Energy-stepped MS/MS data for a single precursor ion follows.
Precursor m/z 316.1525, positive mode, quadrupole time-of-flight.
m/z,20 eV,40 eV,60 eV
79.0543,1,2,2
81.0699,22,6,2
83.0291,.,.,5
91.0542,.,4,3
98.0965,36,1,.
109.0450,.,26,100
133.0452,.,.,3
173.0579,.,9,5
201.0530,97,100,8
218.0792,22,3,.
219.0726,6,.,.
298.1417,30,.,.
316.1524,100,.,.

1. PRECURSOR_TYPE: [M+H]+
2. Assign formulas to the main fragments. 298.1417 C16H19F3NO+; 218.0792 C10H11F3NO+; 201.0530 C10H8F3O+; 98.0965 C6H12N+; 81.0699 C6H9+
3. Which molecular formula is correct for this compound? C16H20F3NO2
4. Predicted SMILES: O=C(NC1CCCC1CO)c1ccc(CCC(F)(F)F)cc1
5. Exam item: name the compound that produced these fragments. N-[2-(hydroxymethyl)cyclopentyl]-4-(3,3,3-trifluoropropyl)benzamide
